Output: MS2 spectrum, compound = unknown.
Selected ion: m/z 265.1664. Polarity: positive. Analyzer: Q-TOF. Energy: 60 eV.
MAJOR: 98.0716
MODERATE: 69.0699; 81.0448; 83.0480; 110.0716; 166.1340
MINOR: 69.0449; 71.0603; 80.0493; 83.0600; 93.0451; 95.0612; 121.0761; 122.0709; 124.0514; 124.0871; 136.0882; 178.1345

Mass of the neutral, [M+H]+ basis: 265.1664 - 1.0073 = 264.1591 Da
Got 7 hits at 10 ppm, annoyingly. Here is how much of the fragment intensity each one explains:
C13H20N4O2 +1.9 ppm, 100%
C10H21FN4O3 -2.4 ppm, 65%
C11H25N2O3P -4.4 ppm, 88%
C8H21ClN8 +5.1 ppm, 61%
The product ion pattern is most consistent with C13H20N4O2 (mass error +1.9 ppm, RDBE 6).
The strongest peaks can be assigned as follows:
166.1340 C9H16N3+, loss of C4H5NO2
110.0716 C5H8N3+, loss of C8H13NO2
98.0716 C4H8N3+, loss of C9H13NO2
81.0448 C4H5N2+, loss of C9H16N2O2
69.0699 C5H9+, loss of C8H12N4O2
Product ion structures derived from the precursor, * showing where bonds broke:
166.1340 *Nc1cc(C2CCCC2)nn1C
98.0716 *Nc1cc(*)nn1C
81.0448 *c1cc(*)n(C)n1
69.0699 *C1CCCC1
Record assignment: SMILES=CC(=O)NCC(=O)Nc1cc(C2CCCC2)nn1C; formula=C13H20N4O2
